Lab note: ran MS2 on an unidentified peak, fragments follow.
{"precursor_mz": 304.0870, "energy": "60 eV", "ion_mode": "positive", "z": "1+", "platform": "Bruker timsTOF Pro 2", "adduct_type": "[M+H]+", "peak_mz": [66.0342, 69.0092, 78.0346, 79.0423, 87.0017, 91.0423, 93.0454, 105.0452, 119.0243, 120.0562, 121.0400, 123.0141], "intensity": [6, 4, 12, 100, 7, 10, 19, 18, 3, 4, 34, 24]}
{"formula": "C13H13N5O2S", "smiles": "c1(CSc2nnc(-c3ccncc3)o2)nc(CCC)no1"}
